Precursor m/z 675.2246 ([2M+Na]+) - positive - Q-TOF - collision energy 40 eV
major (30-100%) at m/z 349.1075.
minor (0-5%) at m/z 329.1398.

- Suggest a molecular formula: C17H15FN4O2
- Key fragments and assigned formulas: 349.1075 C17H15FN4NaO2+
